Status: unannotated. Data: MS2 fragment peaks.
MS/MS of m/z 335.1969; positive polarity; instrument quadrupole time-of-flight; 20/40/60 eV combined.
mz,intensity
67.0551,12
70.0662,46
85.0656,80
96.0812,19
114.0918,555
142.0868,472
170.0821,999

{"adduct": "[M+H]+", "neutral_mass": "334.1893", "precursor_ion": "C18H27N2O4+", "fragments": "170.0821 C8H12NO3+, 142.0868 C7H12NO2+, 114.0918 C6H12NO+", "formula": "C18H26N2O4", "rdbe": "7", "groups": "amide; lactam; alcohol; benzene ring", "name": "N-[2-(3-ethoxyphenyl)ethyl]-2-(3-hydroxy-2-oxoazepan-1-yl)acetamide", "smiles": "CCOc1cccc(CCNC(=O)CN2CCCCC(O)C2=O)c1"}
